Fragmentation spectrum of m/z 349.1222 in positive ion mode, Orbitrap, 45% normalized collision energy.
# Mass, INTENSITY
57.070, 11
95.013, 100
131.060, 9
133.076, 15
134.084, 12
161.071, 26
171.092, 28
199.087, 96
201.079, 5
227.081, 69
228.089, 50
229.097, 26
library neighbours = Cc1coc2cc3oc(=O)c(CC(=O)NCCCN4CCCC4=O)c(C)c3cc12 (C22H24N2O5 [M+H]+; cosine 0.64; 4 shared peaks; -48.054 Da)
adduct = [M+H]+
neutral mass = 348.1144
formula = C17H20N2O4S
fragments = 229.097 C13H13N2O2+, 228.089 C13H12N2O2+, 227.081 C13H11N2O2+, 199.087 C12H11N2O+, 171.092 C11H11N2+, 161.071 C9H9N2O+, 133.076 C8H9N2+, 95.013 C5H3O2+
smiles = CC(C)CS(=O)(=O)Nc1ccc2c(c1)N(C(=O)c1ccco1)CC2
